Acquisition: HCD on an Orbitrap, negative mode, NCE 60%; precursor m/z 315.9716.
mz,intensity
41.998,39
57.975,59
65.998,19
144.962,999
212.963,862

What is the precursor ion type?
[M-H]-
State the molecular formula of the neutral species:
C11H9Cl2N3O2S
Please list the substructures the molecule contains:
amide, methoxy, benzene ring, aryl chloride
Q: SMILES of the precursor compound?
COCc1nnc(NC(=O)c2c(Cl)cccc2Cl)s1
Name:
2,6-dichloro-N-[5-(methoxymethyl)-1,3,4-thiadiazol-2-yl]benzamide
